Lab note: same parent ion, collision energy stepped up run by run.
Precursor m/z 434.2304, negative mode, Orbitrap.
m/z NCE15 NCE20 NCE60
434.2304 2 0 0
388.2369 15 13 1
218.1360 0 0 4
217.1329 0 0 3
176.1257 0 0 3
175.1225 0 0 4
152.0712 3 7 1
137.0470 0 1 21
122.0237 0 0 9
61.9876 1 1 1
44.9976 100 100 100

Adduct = [M+HCOO]-
Formula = C21H31N3O4
Smiles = COc1cccc(NC(=O)NC2CC3CCC(C2)N3C2CCOCC2)c1OC
